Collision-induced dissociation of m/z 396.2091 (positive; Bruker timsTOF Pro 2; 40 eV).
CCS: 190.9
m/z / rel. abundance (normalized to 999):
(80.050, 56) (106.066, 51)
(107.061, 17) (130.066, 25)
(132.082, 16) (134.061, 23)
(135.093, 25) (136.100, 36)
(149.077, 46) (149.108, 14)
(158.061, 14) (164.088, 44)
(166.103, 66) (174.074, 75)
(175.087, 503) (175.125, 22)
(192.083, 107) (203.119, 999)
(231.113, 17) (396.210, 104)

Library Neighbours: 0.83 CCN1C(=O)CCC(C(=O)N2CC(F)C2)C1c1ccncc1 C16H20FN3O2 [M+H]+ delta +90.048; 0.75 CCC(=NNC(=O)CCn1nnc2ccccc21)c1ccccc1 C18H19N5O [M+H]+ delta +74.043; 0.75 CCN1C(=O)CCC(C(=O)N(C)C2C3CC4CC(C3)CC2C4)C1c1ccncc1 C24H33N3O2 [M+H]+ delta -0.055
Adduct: [M+H]+
Formula: C23H26FN3O2
Smiles: CCN1C(=O)CCC(C(=O)N2CCc3cc(F)cc(C)c3C2)C1c1ccncc1
